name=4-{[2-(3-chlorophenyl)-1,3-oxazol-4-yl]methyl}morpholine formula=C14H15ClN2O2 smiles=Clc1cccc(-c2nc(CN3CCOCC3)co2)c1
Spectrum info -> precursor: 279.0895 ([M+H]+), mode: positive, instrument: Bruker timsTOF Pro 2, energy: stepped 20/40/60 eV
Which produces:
75.0241:42[C6H3+] 101.0395:211 102.0472:306 111.0006:21[C6H4Cl+] 137.0162:999 164.0270:288[C9H7ClN+] 192.0219:668[C10H7ClNO+] 279.0903:599[C14H16ClN2O2+]
CCS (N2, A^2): 166.1
